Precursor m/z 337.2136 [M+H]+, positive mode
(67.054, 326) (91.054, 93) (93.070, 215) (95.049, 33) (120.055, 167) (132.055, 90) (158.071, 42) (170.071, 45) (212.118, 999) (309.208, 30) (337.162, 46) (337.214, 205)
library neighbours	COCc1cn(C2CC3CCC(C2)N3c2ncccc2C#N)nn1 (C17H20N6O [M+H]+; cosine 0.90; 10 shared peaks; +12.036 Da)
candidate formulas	C19H24N6 (+0.2 ppm), C17H33ClO4 (-1.2 ppm), C16H25FN6O (-3.2 ppm), C16H30F2N2OS (+4.9 ppm); 13 CHNOPSFCl formulas within 5 ppm
formula	C19H24N6
groups	nitrile, pyridine, piperidine, pyrrolidine
smiles	CC(C)(C)c1cn(C2CC3CCC(C2)N3c2cccc(C#N)n2)nn1
instrument	Orbitrap ID-X
collision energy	merged NCE 20/30/60
